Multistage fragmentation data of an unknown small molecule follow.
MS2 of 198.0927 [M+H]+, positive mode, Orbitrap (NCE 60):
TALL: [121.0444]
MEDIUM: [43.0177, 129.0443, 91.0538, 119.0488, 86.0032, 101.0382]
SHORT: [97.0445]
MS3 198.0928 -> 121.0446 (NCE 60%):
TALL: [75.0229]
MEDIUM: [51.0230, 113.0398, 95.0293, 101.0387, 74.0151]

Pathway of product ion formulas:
C10H13FNO2+ -(C2H7NO2)-> C8H6F+
{"formula": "C10H12FNO2", "smiles": "CNC(C)(C(=O)O)c1ccc(F)cc1", "name": "2-(4-fluorophenyl)-2-(methylamino)propanoic acid"}
